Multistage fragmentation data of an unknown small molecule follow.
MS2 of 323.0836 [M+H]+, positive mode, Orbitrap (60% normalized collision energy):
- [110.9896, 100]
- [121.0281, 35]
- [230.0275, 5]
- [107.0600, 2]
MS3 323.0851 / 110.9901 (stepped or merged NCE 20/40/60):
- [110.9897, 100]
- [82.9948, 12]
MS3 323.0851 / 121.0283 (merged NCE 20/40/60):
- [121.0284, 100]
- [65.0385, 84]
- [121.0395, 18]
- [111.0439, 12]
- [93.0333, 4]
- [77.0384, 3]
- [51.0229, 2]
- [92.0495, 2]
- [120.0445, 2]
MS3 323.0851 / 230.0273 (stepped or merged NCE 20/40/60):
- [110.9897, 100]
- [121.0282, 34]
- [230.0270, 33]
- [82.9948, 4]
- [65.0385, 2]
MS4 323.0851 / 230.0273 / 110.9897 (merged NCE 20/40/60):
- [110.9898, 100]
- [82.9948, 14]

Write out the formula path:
C18H15N2O2S+, minus C13H12N2O gives C5H3OS+
C18H15N2O2S+, minus C6H7N gives C12H8NO2S+, minus C7H5NO gives C5H3OS+
{"formula": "C18H14N2O2S", "smiles": "O=C(Nc1ccccc1)c1ccc(NC(=O)c2cccs2)cc1"}
